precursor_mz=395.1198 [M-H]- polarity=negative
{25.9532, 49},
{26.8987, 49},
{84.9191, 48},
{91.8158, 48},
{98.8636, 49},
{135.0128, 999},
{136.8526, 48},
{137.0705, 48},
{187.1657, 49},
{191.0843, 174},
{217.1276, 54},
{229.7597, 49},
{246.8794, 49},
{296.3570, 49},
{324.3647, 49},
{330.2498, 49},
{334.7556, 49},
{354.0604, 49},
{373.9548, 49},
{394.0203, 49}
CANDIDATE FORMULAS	C17H21FN4O4S (+0.8 ppm), C15H26FN2O5PS (-3.4 ppm), C19H25ClF4S (-7.8 ppm), C16H20F4N2O5 (-9.5 ppm), C20H15F3N6 (-10.0 ppm); 167 CHNOPSFCl formulas within 10 ppm
FORMULA	C17H21FN4O4S
FRAGMENTS	137.0705 C7H9N2O-, 135.0128 C4H7O3S-
RDBE	9
SMILES	CCCc1cc(C(=O)Nc2ccc(F)c(S(=O)(=O)N3CCOCC3)c2)[nH]n1
INSTRUMENT	Bruker timsTOF Pro 2
COLLISION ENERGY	60 eV
CCS	215.9
